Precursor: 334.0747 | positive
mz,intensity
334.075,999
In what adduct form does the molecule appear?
[M+H]+
Candidate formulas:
C11H14Cl2FN7 (+0.7 ppm), C16H13ClFN3O2 (-1.8 ppm), C9H10ClF2N9O (+2.8 ppm), C17H8FN5O2 (+3.7 ppm); 39 CHNOPSFCl formulas within 5 ppm
Which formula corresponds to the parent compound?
C16H13ClFN3O2
MS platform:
Orbitrap ID-X
CE:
NCE 20%
